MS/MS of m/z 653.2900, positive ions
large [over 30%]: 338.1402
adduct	[2M+Na]+
formula	C15H25NO4S
instrument	Bruker timsTOF Pro 2
collision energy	20/40/60 eV combined
ccs	266.4
